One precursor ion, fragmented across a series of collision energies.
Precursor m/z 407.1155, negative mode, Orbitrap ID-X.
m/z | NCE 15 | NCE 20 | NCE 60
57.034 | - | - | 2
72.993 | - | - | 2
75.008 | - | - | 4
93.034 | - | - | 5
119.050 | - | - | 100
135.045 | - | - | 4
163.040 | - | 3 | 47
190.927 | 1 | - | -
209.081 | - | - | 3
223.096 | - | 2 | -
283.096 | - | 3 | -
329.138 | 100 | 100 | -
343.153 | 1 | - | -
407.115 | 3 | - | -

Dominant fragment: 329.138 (C19H21O5-) at low energy, 119.050 (C8H7O-) at high energy.
{"adduct": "[M-H]-", "fragments": "329.138 C19H21O5-; 163.040 C9H7O3-; 119.050 C8H7O-", "formula": "C20H24O7S", "smiles": "CCOC(Cc1ccc(OCCc2ccc(OS(C)(=O)=O)cc2)cc1)C(=O)O", "name": "Tesaglitazar"}
